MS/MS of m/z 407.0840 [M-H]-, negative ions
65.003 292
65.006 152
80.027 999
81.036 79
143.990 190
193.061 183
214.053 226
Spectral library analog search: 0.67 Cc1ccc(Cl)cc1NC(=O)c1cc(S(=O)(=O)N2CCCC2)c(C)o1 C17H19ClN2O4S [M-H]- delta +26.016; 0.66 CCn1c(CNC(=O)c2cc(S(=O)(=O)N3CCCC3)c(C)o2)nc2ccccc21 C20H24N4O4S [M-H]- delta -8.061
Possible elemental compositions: C11H23Cl2FN6O3S (-0.2 ppm), C19H21ClN2O4S (+0.5 ppm), C16H19ClF2N2O6 (+3.2 ppm), C15H27Cl2FO5S (-6.7 ppm); 227 CHNOPSFCl formulas within 10 ppm
Anyone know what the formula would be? C19H21ClN2O4S
Give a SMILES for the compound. Cc1oc(C(=O)NC2CC2c2cccc(Cl)c2)cc1S(=O)(=O)N1CCCC1
Which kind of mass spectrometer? Bruker timsTOF Pro 2
Collision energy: 60 eV
CCS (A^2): 195.9
